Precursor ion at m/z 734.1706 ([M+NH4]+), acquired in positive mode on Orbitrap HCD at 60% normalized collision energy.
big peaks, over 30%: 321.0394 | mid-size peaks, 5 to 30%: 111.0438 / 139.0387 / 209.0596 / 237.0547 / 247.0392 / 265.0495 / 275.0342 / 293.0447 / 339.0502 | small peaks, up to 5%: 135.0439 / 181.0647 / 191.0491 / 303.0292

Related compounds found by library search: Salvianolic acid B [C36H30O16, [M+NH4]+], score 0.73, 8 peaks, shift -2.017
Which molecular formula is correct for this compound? C36H28O16
Identify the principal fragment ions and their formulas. 339.0502 C18H11O7+; 321.0394 C18H9O6+; 293.0447 C17H9O5+; 275.0342 C17H7O4+; 265.0495 C16H9O4+; 247.0392 C16H7O3+; 237.0547 C15H9O3+; 111.0438 C6H7O2+
Superclass/class: Phenylpropanoids and polyketides / 2-arylbenzofuran flavonoids
Where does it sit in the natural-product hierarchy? Shikimates and Phenylpropanoids / Lignans
Can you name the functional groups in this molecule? carboxylic acid, ester, phenol, benzene ring, furan
Please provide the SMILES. O=C(C=Cc1cc(O)c2oc(-c3ccc(O)c(O)c3)c(C(=O)OC(Cc3ccc(O)c(O)c3)C(=O)O)c2c1)OC(Cc1ccc(O)c(O)c1)C(=O)O
Title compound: Schizotenuin A
Which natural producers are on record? Lycopus lucidus, Lycopus asper
